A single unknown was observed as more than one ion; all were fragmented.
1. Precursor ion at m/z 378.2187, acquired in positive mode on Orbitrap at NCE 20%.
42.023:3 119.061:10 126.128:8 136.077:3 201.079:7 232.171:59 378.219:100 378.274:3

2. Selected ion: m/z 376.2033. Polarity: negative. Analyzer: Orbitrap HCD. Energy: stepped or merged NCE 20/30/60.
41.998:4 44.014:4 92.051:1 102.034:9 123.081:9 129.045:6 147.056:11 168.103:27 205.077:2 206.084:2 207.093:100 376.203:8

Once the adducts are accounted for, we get 377.2114 from 378.2187 as [M+H]+, 377.2106 from 376.2033 as [M-H]-.
Write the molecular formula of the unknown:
C23H27N3O2
Which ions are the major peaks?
from the [M+H]+ precursor, 232.171 C15H22NO+; 201.079 C12H11NO2+; 136.077 C8H10NO+; 126.128 C8H16N+; 119.061 C7H7N2+
SMILES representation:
O=C(NC1CCCCCC1CO)C(c1ccccc1)n1cnc2ccccc21
